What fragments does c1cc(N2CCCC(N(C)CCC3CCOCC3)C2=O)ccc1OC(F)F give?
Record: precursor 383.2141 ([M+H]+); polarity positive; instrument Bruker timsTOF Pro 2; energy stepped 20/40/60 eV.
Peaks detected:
ABUNDANT (30-100%) at m/z 212.089 [C11H12F2NO+], 383.216 [C20H29F2N2O3+].
LESS ABUNDANT (5-30%) at m/z 113.097 [C7H13O+], 196.170 [C12H22NO+].
LOW ABUNDANCE (0-5%) at m/z 98.097 [C6H12N+], 170.042 [C8H6F2NO+], 214.105 [C11H14F2NO+], 355.220 [C19H29F2N2O2+].
Collision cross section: 197.8
